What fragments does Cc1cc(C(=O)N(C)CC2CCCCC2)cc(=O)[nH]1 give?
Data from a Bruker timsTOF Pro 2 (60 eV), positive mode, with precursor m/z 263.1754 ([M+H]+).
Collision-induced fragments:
mz 109.0533 intensity 1.00 C6H7NO+
mz 92.0504 intensity 0.30 C6H6N+
mz 91.0424 intensity 0.27 C6H5N+
mz 122.0611 intensity 0.15
mz 94.0659 intensity 0.13 C6H8N+
mz 80.0501 intensity 0.10 C5H6N+
mz 149.0720 intensity 0.10 C8H9N2O+
mz 108.0455 intensity 0.07 C6H6NO+
mz 121.0764 intensity 0.05 C7H9N2+
mz 77.0394 intensity 0.04
mz 167.0827 intensity 0.03 C8H11N2O2+
mz 90.0344 intensity 0.02 C6H4N+
mz 104.0499 intensity 0.02
mz 126.0561 intensity 0.02
mz 93.0342 intensity 0.02 C6H5O+
mz 134.0489 intensity 0.02 C7H6N2O+
mz 137.0726 intensity 0.02 C7H9N2O+
Ion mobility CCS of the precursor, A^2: 171.5
